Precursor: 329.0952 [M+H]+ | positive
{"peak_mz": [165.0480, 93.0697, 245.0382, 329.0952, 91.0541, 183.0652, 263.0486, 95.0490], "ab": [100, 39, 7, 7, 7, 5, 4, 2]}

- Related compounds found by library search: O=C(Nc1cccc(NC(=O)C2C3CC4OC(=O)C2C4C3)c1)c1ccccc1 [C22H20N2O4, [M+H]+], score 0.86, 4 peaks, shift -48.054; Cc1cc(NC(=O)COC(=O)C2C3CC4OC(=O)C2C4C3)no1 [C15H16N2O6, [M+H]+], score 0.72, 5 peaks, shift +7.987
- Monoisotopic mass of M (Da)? 328.0882
- Formula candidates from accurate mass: C17H16N2O3S (-0.7 ppm), C15H10F2N6O (-1.5 ppm), C17H13F5O (-2.2 ppm), C11H17N6O2PS (+2.4 ppm); 41 CHNOPSFCl formulas within 5 ppm
- Empirical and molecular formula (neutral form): C17H16N2O3S
- What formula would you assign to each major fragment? 245.0382 C12H9N2O2S+, 165.0480 C8H9N2S+, 93.0697 C7H9+
- What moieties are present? lactone; amide; benzene ring; thiazole
- Chemical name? N-(6-methyl-1,3-benzothiazol-2-yl)-2-oxohexahydro-2H-3,5-methanocyclopenta[b]furan-7-carboxamide
- Give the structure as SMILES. Cc1ccc2nc(NC(=O)C3C4CC5OC(=O)C3C5C4)sc2c1
- MS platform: Orbitrap ID-X
- CE: NCE 45%
